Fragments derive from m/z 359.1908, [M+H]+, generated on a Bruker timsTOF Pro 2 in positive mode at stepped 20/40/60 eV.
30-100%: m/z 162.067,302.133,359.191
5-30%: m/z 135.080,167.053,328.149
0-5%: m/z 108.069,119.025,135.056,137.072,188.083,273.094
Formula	C19H26N4OS
Smiles	c1(CCC)cc(C(=O)Nc2ccc(N3CCN(C)CC3)nc2)sc1C
